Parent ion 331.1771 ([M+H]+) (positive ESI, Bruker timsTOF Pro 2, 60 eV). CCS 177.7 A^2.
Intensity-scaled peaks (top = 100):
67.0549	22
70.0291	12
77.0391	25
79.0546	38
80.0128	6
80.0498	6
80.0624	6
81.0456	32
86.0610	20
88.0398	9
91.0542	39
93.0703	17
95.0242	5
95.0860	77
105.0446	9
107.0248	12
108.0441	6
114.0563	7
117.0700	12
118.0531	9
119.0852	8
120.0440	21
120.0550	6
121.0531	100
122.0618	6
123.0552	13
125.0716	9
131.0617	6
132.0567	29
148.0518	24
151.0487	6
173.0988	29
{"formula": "C17H22N4O3", "rdbe": "9", "smiles": "O=C(c1cc(Cn2cccn2)on1)N1CCOCC1CC1CCC1"}
